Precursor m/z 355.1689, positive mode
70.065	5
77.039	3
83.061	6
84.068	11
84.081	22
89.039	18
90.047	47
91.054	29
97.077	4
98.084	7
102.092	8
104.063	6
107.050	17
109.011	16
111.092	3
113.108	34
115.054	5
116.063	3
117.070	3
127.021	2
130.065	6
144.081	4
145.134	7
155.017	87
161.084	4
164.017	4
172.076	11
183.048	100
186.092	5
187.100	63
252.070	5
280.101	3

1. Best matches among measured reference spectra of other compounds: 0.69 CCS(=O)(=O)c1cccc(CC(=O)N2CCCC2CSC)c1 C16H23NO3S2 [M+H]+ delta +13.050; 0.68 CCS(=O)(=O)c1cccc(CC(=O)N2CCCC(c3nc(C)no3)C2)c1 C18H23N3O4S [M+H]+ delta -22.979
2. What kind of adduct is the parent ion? [M+H]+
3. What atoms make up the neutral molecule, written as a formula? C17H26N2O4S
4. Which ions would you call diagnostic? 91.054 = benzyl/tropylium
5. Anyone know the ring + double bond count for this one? 6
6. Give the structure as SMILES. O=S(=O)(CC)c1cccc(CC(=O)N2CCN(CCOC)CC2)c1
7. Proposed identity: 2-[3-(ethanesulfonyl)phenyl]-1-[4-(2-methoxyethyl)piperazin-1-yl]ethan-1-one
8. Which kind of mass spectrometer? Bruker timsTOF Pro 2
9. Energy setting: 60 eV
10. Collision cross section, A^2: 181.0
